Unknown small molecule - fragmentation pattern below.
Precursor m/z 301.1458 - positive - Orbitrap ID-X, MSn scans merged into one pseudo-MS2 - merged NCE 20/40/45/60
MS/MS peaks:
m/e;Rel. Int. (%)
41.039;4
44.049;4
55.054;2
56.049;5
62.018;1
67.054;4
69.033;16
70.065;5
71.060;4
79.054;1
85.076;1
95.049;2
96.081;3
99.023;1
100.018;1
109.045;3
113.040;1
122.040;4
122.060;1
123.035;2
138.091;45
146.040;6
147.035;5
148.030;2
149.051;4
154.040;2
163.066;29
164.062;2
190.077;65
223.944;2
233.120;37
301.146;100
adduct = [M+H]+
formula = C16H17FN4O
smiles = O=C(C1CC1)N1CCN(c2ncnc3ccc(F)cc23)CC1
